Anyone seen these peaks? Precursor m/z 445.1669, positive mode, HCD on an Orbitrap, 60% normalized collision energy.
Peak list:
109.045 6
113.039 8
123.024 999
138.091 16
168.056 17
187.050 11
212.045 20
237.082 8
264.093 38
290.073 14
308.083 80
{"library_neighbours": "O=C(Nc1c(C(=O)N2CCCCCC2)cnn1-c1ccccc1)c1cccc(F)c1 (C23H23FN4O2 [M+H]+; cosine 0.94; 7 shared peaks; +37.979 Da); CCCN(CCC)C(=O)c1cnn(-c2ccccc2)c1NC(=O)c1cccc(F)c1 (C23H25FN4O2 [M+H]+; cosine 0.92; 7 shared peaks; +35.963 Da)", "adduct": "[M+H]+", "neutral_mass": "444.1598", "formula": "C25H21FN4O3", "smiles": "CCOc1ccc(NC(=O)c2cnn(-c3ccccc3)c2NC(=O)c2ccccc2F)cc1"}
